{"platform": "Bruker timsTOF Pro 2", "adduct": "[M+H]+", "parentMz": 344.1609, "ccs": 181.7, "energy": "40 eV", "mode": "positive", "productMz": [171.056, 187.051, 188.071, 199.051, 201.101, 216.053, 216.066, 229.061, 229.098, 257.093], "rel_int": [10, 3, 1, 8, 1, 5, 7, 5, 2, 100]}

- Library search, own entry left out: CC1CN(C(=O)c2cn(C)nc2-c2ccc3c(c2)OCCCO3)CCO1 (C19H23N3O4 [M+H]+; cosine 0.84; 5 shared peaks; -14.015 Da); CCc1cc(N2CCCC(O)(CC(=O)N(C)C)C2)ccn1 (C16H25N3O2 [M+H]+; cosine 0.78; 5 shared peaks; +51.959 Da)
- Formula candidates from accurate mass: C18H21N3O4 (+1.2 ppm), C15H25N3O4S (-8.6 ppm), C13H19F2N7O2 (-9.3 ppm); 51 CHNOPSFCl formulas within 10 ppm
- Candidate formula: C18H21N3O4
- Assign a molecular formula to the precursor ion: C18H22N3O4+
- Annotated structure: Cn1cc(C(=O)N2CCOCC2)c(-c2ccc3c(c2)OCCCO3)n1
- Give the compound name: 4-[3-(3,4-dihydro-2H-1,5-benzodioxepin-7-yl)-1-methyl-1H-pyrazole-4-carbonyl]morpholine
